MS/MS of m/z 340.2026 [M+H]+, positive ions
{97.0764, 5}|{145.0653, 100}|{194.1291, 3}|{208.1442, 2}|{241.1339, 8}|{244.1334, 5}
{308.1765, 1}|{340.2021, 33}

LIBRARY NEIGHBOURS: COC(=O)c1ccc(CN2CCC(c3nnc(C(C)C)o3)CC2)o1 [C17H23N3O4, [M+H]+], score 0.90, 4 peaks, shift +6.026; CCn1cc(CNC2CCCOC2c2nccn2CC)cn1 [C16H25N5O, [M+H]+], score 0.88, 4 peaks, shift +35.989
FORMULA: C20H25N3O2
PRECURSOR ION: C20H26N3O2+
SMILES: COC1CC(c2nc(C)c(C)[nH]2)N(CC2=Cc3ccccc3OC2)C1
INSTRUMENT: Bruker timsTOF Pro 2
COLLISION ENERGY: 20 eV
CCS: 177.8
